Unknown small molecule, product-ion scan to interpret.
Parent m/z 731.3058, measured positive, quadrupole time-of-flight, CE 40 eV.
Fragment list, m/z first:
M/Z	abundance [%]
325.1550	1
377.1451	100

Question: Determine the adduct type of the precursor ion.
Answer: [2M+Na]+
Question: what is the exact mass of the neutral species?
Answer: 354.1580
Question: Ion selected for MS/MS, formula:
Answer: C40H44N4NaO8+
Question: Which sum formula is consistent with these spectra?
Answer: C20H22N2O4
Question: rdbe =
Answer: 11
Question: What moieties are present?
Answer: ester; amide; methoxy; aniline nitrogen; benzene ring
Question: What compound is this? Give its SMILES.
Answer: COC(=O)c1cccc2c1CCCN2Cc1cccc(OCC(N)=O)c1
Question: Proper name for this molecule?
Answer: methyl 1-{[3-(carbamoylmethoxy)phenyl]methyl}-1,2,3,4-tetrahydroquinoline-5-carboxylate
